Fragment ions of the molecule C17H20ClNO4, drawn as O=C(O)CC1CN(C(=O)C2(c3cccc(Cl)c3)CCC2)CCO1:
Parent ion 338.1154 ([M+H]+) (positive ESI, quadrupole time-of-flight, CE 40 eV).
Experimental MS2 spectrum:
102.046 : 0.02
115.055 : 0.04
125.016 : 0.20
129.071 : 0.38
130.078 : 0.69
137.016 : 0.32
151.032 : 0.06
165.047 : 1.00
